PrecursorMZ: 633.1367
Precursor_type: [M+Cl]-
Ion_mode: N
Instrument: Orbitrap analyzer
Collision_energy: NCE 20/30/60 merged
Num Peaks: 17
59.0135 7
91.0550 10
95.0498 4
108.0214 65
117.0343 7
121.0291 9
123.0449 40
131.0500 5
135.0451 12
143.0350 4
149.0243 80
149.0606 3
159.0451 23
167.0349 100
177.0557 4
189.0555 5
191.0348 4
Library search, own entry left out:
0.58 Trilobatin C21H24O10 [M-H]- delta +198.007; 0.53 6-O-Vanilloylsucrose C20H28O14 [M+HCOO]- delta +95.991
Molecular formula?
C30H30O13
Natural-product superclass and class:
Shikimates and Phenylpropanoids / Phenylethanoids (C6-C2)
SMILES:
O=C1C=CC(O)(CC(=O)OCC2OC(OC(=O)CC3(O)C=CC(=O)C=C3)C(OC(=O)Cc3ccccc3)C(O)C2O)C=C1
Name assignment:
Jacaglabroside b
Where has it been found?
Jacaranda glabra
